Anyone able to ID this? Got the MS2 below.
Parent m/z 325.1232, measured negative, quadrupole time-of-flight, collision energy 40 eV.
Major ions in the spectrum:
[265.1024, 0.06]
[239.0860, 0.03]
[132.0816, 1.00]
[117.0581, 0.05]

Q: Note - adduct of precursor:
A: [M-H]-
Q: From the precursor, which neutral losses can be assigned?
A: C2H4O2 (acetic acid) to 265.1024
Q: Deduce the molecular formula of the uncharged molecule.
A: C15H22N2O4S
Q: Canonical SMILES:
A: CC(CC(=O)O)c1ccc(NS(=O)(=O)N2CCCC2C)cc1
